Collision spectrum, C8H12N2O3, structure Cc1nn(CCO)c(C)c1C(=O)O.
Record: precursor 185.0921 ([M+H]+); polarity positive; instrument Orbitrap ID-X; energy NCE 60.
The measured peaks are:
42.0337:323 45.0333:999[C2H5O+] 56.0492:609 67.0413:218 80.0491:170[C5H6N+] 97.0756:811[C5H9N2+] 123.0549:213[C6H7N2O+] 141.0656:117[C6H9N2O2+]
